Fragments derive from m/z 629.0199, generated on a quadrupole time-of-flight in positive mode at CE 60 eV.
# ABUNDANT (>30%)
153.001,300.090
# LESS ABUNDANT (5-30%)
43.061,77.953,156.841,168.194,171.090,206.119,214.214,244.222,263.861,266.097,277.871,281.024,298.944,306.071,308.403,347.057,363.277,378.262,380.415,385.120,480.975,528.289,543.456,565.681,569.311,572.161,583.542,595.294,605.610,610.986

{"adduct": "[2M+Na]+", "neutral_mass": "303.0148", "formula": "C10H10FN3O3S2"}
